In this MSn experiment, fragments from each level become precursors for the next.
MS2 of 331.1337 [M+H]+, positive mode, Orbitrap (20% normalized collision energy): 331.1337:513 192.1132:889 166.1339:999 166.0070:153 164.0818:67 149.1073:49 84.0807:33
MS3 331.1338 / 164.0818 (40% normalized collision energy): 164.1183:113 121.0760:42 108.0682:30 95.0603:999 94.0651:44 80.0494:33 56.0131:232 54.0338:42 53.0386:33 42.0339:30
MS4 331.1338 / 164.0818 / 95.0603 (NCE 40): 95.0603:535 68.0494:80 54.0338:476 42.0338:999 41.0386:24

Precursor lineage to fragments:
C15H19N6OS+, minus C7H9N3S gives C8H10N3O+, minus C3H3NO gives C5H7N2+
Predicted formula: C15H18N6OS. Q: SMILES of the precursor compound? Cc1nsc(NC(=O)N2CCC(c3cnn(C)c3)CC2)c1C#N.
